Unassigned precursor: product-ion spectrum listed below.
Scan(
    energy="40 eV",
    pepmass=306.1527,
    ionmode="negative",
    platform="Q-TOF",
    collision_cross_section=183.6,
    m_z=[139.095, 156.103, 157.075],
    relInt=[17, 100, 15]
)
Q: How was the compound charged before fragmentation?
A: [M-H]-
Q: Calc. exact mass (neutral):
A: 307.1584
Q: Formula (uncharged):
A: C17H22FNO3
Q: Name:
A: 3-{1-[3-(4-fluorophenyl)propanoyl]piperidin-2-yl}propanoic acid
Q: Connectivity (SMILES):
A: O=C(O)CCC1CCCCN1C(=O)CCc1ccc(F)cc1
